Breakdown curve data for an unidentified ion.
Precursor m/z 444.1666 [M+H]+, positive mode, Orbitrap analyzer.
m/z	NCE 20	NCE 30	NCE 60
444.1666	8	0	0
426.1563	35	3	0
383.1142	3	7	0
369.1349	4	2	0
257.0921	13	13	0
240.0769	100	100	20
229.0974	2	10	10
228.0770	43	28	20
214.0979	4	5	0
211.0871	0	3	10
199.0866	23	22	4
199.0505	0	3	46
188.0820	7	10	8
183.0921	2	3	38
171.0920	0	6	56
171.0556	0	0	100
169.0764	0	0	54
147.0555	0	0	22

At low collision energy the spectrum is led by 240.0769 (C13H10N3O2+); at high energy, 171.0556 (C10H7N2O+) takes over.
Question: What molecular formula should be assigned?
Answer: C24H21N5O4
Question: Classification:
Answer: Benzodiazines
Question: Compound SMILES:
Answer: CC1NC2N(C1=O)c1ccccc1C21CC2C(=O)N(C)C(O1)c1nc3ccccc3c(=O)n12
Question: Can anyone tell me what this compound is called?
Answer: Cottoquinazoline F
Question: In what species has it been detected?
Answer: Aspergillus fischeri
